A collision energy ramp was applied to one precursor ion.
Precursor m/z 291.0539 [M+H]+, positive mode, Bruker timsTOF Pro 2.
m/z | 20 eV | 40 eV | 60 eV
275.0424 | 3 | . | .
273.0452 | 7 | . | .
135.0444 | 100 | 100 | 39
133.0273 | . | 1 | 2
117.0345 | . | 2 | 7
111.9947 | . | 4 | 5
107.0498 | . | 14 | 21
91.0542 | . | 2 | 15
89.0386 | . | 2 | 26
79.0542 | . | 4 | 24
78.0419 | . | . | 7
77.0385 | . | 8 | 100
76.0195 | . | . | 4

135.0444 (C8H7O2+) dominates at low energy and 77.0385 (C6H5+) at high energy.
Top-ranked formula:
C14H11ClN2O3
Which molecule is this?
3-{[(5-chloropyridin-2-yl)formamido]methyl}benzoic acid
Enter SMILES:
O=C(O)c1cccc(CNC(=O)c2ccc(Cl)cn2)c1
